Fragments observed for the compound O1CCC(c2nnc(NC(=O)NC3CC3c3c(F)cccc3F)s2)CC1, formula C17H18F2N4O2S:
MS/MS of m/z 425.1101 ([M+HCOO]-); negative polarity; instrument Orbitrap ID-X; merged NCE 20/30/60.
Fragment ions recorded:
(57.9750, 23) (72.9858, 25) (184.0537, 100) (379.1025, 36)
